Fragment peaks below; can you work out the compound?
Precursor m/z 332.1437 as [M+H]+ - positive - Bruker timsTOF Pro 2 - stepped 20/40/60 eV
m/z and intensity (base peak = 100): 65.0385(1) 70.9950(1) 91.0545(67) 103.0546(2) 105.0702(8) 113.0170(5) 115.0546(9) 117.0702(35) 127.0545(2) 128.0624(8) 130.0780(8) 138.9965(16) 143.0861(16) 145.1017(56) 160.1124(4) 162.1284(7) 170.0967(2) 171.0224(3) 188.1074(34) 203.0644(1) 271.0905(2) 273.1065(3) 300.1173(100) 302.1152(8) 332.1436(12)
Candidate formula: C17H21N3O2S
What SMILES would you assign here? COCc1csc(NC(=O)N2CCC(Cc3ccccc3)C2)n1
